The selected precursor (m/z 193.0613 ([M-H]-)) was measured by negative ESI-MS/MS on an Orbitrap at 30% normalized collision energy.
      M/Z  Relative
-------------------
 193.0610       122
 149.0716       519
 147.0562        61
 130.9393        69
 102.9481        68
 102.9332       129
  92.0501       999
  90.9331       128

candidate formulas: C7H12F2N2S (-1.8 ppm), C9H10N2O3 (-2.9 ppm)
formula: C9H10N2O3
class: Benzoic acids and derivatives
np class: Amino acids and Peptides; Small peptides; Aminoacids
smiles: Nc1ccc(C(=O)NCC(=O)O)cc1
name: 4-Aminohippuric acid
reported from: Daphnia magna
